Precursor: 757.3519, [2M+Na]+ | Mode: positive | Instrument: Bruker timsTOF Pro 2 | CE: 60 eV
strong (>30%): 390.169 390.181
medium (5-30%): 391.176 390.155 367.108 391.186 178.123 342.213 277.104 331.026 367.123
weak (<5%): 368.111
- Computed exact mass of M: 367.1808
- Provide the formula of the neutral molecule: C20H22FN5O
- Any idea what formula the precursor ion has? C40H44F2N10NaO2+
